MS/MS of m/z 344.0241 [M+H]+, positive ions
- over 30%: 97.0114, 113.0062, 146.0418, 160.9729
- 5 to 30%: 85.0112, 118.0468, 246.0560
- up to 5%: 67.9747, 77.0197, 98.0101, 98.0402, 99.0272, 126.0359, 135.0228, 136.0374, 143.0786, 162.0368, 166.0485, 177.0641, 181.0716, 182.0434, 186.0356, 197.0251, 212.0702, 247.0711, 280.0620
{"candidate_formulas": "C10H12Cl2F5NO2 (+0.9 ppm), C11H4F3N5O5 (+1.1 ppm), C11H12F3NO4S2 (+2.4 ppm), C15H12Cl2FNO3 (-2.9 ppm), C16H10ClN3O2S (-4.1 ppm); 116 CHNOPSFCl formulas within 10 ppm", "formula": "C11H12F3NO4S2", "smiles": "Cc1ccc(S(=O)(=O)N2CCC(C(=O)O)(C(F)(F)F)C2)s1", "instrument": "Bruker timsTOF Pro 2", "collision_energy": "40 eV", "ccs": "163.0"}
